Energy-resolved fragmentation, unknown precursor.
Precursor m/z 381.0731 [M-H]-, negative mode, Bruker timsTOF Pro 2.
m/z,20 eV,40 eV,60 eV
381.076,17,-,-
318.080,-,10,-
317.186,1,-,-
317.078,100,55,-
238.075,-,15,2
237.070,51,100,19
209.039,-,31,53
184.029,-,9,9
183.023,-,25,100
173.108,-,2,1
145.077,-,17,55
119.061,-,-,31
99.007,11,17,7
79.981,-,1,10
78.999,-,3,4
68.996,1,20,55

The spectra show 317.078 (C13H15F2N2O3S-) as the strongest signal at low energy, with 183.023 (C7H7N2O2S-) taking its place at high energy.
Question: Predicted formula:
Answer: C14H17F3N2O5S
Question: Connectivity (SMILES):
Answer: NS(=O)(=O)c1ccc(N2CCCC(OCC(F)(F)F)C2)c(C(=O)O)c1
